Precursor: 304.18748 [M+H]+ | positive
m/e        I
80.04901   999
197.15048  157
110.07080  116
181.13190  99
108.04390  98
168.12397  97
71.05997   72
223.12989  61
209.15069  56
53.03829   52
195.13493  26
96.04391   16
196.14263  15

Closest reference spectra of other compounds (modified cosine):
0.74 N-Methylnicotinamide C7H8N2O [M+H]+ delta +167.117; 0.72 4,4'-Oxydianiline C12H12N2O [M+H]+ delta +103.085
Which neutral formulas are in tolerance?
C19H23F2N (+1.1 ppm), C14H21N7O (-1.8 ppm), C9H21F4N7 (+2.5 ppm), C13H25N3O5 (+2.6 ppm), C16H24F3NO (-2.6 ppm); 7 CHNOPSFCl formulas within 5 ppm
Candidate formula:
C14H21N7O
Major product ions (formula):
197.15048 C8H17N6+; 181.13190 C8H15N5+; 168.12397 C7H14N5+; 108.04390 C6H6NO+; 80.04901 C5H6N+
Total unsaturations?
8
Anyone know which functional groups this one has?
amide
Please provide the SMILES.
CN(C)c1nc(CNC(=O)Cn2cccc2)nc(N(C)C)n1
Instrument:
Orbitrap ID-X
Energy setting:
NCE 60
